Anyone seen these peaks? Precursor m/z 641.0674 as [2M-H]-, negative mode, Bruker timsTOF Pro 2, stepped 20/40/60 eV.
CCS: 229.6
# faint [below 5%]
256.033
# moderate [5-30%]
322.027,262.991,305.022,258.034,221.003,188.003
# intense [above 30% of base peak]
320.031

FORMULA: C13H11ClF3NO3
SMILES: O=C(O)C1CCCN1C(=O)c1cc(Cl)cc(C(F)(F)F)c1
